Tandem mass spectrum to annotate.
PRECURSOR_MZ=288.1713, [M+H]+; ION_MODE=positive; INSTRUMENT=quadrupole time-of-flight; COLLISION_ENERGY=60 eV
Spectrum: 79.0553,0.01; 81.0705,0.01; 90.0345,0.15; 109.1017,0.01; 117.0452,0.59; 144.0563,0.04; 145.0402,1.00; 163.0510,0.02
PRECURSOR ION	C16H22N3O2+
FRAGMENTS	145.0402 C8H5N2O+; 144.0563 C8H6N3+; 117.0452 C7H5N2+; 90.0345 C6H4N+
FORMULA	C16H21N3O2
GROUPS	amide, pyridine
SMILES	CC1(C)CC(NC(=O)c2c[nH]c3cccnc23)C(C)(C)O1
